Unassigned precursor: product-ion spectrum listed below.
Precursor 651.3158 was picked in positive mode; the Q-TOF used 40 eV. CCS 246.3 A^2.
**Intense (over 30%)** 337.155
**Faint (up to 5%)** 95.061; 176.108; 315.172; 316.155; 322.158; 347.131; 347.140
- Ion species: [2M+Na]+
- Best-fit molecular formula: C18H22N2O3
- Resolved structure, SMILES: COc1ccccc1C(C)(C)CNC(=O)c1ccn(C)c(=O)c1
